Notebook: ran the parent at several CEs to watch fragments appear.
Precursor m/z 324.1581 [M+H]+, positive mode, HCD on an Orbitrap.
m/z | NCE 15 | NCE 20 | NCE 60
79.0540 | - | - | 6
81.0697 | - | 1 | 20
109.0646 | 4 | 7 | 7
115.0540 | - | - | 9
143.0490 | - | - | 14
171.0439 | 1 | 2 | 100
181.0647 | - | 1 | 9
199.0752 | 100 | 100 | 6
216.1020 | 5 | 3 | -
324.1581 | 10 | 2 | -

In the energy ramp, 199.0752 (C13H11O2+) starts as the base peak and 171.0439 (C11H7O2+) ends as it.
- Assigned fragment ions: 199.0752 C13H11O2+; 171.0439 C11H7O2+; 143.0490 C10H7O+; 81.0697 C6H9+
- MolecularFormula: C20H21NO3
- In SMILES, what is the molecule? c12ccccc1ccc(OCC)c2C(=O)NC(C)Cc1ccoc1
